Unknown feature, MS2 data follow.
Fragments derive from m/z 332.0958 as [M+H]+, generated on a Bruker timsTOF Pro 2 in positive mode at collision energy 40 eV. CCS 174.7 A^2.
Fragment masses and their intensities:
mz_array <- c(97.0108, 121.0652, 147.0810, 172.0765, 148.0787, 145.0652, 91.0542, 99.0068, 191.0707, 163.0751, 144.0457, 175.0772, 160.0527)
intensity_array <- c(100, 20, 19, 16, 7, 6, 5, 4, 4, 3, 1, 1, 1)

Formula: C17H17NO4S
Name: 2-(4-methoxyphenyl)-5-oxo-1-[(thiophen-3-yl)methyl]pyrrolidine-3-carboxylic acid
Smiles: COc1ccc(C2C(C(=O)O)CC(=O)N2Cc2ccsc2)cc1
